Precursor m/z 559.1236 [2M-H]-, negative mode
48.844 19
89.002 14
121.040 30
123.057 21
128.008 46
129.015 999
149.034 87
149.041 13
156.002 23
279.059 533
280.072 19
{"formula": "C13H10F2N2O3", "smiles": "[nH]1cc(NC(=O)c2cc(F)c(O)c(F)c2)cc(C)c1=O", "name": "3,5-difluoro-4-hydroxy-N-(5-methyl-6-oxo-1,6-dihydropyridin-3-yl)benzamide", "instrument": "Bruker timsTOF Pro 2", "collision_energy": "60 eV", "ccs": "257.9"}
